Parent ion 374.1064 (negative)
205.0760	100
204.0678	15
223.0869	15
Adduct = [M+Cl]-
Formula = C22H17N3O
Smiles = Cc1cccc(NC(=O)c2cc(-c3ccncc3)nc3ccccc23)c1
Instrument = Orbitrap ID-X
Collision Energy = 60% (normalized)
